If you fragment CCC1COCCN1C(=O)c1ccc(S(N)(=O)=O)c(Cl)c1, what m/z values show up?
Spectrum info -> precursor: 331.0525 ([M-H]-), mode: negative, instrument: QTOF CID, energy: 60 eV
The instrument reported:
- ABUNDANT (over 30%): 77.966,89.028,90.035,125.003
- LESS ABUNDANT (5 to 30%): 88.020,115.030,117.021,118.030,123.995,126.011,151.007,152.998,165.022,171.056,207.033,231.115
- LOW ABUNDANCE (up to 5%): 129.044,152.990,267.090
